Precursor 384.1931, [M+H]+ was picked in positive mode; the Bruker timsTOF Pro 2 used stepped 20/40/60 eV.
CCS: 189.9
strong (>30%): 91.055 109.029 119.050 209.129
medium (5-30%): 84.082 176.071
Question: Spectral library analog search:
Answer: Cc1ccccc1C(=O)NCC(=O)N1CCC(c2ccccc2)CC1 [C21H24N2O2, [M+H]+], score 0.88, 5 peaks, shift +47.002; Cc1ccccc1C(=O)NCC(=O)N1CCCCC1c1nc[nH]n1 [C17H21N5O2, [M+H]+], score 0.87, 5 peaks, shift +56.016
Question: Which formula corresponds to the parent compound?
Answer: C21H25N3O4
Question: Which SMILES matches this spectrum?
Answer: Cc1ccccc1C(=O)NCC(=O)N1CCC(NC(=O)c2ccoc2C)CC1
